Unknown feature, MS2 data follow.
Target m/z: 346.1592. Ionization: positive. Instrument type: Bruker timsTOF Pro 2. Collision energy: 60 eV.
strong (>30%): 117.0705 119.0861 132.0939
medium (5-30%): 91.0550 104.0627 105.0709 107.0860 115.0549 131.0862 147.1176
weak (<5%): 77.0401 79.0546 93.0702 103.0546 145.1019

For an [M+H]+ ion, the uncharged species has mass 346.1592 - 1.0073 = 345.1519 Da.
Formula: C18H23N3O2S, +2.4 ppm, RDBE 9 (one of 58 candidates at 10 ppm).
Fragment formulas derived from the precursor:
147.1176 C11H15+, loss of C7H9N3O2S
132.0939 C10H12+, loss of C8H12N3O2S
131.0862 C10H11+, loss of C8H13N3O2S
119.0861 C9H11+, loss of C9H13N3O2S
117.0705 C9H9+, loss of C9H15N3O2S
115.0549 C9H7+, loss of C9H17N3O2S
91.0550 C7H7+, loss of C11H17N3O2S; benzyl/tropylium
Which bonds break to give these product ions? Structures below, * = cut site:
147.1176 *Cc1ccc(C(C)(C)C)cc1
132.0939 *c1ccc(C(C)(C)C)cc1
131.0862 *c1ccc(C(C)(C)C)cc1
91.0550 *Cc1ccc(*)cc1
Taken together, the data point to CC(C)(C)c1ccc(CSc2nnc(CN3CCCC3=O)o2)cc1 (C18H23N3O2S).
